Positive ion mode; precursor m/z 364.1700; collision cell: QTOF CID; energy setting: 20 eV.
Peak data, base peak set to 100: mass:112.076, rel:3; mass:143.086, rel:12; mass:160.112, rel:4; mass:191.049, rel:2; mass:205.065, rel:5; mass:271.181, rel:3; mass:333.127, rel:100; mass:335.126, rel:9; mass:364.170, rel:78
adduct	[M+H]+
neutral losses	CH5N (methylamine) to 333.127
formula	C18H25N3O3S
rdbe	8
groups	amide; sulfonamide; benzene ring; piperidine
smiles	CNS(=O)(=O)N1CCC(C(=O)N2CC3CCC2c2ccccc23)CC1
name	4-[(1S,8S)-9-azatricyclo[6.2.2.0,2,7]dodeca-2,4,6-triene-9-carbonyl]-N-methylpiperidine-1-sulfonamide
